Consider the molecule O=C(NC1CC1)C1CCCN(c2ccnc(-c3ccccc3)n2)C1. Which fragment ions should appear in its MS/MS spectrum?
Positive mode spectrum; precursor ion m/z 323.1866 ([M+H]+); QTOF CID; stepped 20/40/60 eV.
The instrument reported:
mz                       RelativeIntensity [%]    label
--------------------------------------------------------------------------
155.061                  9                        C10H7N2+
156.069                  11                       C10H8N2+
173.072                  8                        C10H9N2O+
184.087                  11                       C11H10N3+
210.103                  9                        C13H12N3+
238.134                  18                       C15H16N3+
266.130                  7                        C16H16N3O+
323.188                  100                      C19H23N4O+
CCS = 182.1
